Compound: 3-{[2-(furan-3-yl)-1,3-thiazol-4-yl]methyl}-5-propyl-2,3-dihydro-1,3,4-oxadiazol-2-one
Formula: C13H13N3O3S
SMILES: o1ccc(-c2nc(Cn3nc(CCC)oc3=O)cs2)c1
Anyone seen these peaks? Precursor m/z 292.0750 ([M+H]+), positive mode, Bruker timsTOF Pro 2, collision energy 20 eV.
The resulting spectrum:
| m/z | rel. int. |
|---|---|
| 151.033 | 6 |
| 155.064 | 5 |
| 164.017 | 67 |
| 166.014 | 4 |
| 179.028 | 100 |
| 181.026 | 7 |
| 189.012 | 17 |
| 206.039 | 5 |
| 220.066 | 5 |
| 221.075 | 5 |
| 248.086 | 45 |
| 292.076 | 96 |
CCS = 164.0
